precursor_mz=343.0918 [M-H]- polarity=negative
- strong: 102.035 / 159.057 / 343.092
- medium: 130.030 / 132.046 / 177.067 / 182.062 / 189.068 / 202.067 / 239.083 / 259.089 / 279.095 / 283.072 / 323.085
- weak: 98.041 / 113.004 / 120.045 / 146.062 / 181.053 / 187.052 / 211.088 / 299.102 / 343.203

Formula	C15H15F3N2O4
Neutral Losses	FH (hydrogen fluoride) to 323.085
Smiles	CNC(=O)c1cccc(C(=O)N2CC(C(=O)O)C(C(F)(F)F)C2)c1
Name	(3S,4S)-1-[3-(methylcarbamoyl)benzoyl]-4-(trifluoromethyl)pyrrolidine-3-carboxylic acid
Instrument	Bruker timsTOF Pro 2
Collision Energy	20/40/60 eV combined
Ccs	169.2
